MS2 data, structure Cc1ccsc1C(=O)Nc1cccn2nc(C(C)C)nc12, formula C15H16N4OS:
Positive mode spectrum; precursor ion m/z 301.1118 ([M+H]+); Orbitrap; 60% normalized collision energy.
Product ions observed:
125.0054,100% = C6H5OS+
161.0947,23% = C9H11N3+
267.0698,19% = C14H11N4S+
97.0105,17% = C5H5S+
283.1012,16% = C15H15N4S+
176.0819,12%
169.0634,7%
214.0433,6%
92.0368,6%
235.0978,5%
268.0775,5% = C14H12N4S+
239.1291,4%
